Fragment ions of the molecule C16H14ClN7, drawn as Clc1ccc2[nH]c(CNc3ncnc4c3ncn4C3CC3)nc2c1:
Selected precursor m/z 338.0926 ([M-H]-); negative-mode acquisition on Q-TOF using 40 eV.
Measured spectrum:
mz_values = np.array([133.0391, 134.0465, 146.0472, 147.0674, 174.0782, 338.0936])
intensity_values = np.array([17, 8, 3, 4, 100, 4])
